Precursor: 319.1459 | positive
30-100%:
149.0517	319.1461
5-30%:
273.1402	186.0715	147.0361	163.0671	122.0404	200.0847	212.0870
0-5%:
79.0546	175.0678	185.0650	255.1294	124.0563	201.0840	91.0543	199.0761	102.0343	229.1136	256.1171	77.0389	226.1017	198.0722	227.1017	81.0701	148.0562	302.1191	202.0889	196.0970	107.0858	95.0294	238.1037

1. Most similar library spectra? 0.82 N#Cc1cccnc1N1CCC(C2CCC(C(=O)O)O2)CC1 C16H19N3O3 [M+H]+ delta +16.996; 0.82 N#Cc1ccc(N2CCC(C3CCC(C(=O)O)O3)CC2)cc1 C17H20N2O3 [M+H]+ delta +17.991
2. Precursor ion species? [M+H]+
3. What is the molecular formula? C17H19FN2O3
4. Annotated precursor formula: C17H20FN2O3+
5. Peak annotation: 273.1402 C16H18FN2O+; 212.0870 C14H11FN+; 186.0715 C12H9FN+; 163.0671 C9H8FN2+; 149.0517 C8H6FN2+; 147.0361 C8H4FN2+; 122.0404 C7H5FN+; 79.0546 C6H7+
6. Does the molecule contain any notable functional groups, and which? carboxylic acid, aniline nitrogen, nitrile, benzene ring, piperidine, aryl fluoride
7. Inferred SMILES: N#Cc1c(F)cccc1N1CCC(C2CCC(C(=O)O)O2)CC1
8. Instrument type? Bruker timsTOF Pro 2
9. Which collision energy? 20/40/60 eV combined
10. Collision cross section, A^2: 163.6
